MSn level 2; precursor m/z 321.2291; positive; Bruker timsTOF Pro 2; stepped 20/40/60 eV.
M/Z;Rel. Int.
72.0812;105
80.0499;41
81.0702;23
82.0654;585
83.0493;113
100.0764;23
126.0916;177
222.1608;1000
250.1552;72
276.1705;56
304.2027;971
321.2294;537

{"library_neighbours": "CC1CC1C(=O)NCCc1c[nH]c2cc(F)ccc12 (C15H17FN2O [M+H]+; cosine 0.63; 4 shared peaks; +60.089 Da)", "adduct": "[M+H]+", "candidate_formulas": "C17H28N4O2 (+1.9 ppm), C14H32N4O2S (-8.7 ppm), C12H26F2N8 (-9.4 ppm); 12 CHNOPSFCl formulas within 10 ppm", "formula": "C17H28N4O2", "fragments": "304.2027 C17H26N3O2+; 222.1608 C12H20N3O+; 82.0654 C5H8N+", "groups": "amide, primary amine, piperidine", "smiles": "CC(C)(CN)C(=O)N1CCC(Cc2nc(C3CCC3)no2)CC1"}
